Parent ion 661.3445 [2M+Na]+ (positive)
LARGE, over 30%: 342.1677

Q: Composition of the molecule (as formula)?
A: C18H25NO4
Q: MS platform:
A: Bruker timsTOF Pro 2
Q: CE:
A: 40 eV
Q: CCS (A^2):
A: 268.3
